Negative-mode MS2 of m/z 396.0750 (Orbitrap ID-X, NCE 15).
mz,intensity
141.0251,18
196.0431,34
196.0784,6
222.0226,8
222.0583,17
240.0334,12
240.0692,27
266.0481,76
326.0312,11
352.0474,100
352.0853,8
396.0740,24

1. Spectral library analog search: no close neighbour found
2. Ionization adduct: [M-H]-
3. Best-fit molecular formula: C17H19NO8S
4. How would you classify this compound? Organic acids and derivatives > Carboxylic acids and derivatives > Amino acids, peptides, and analogues
5. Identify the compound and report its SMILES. c1(C)oc(=O)oc1COC(=O)C1=C(C2CCCO2)SC2C(C(C)O)C(=O)N12
6. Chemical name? Faropenem daloxate
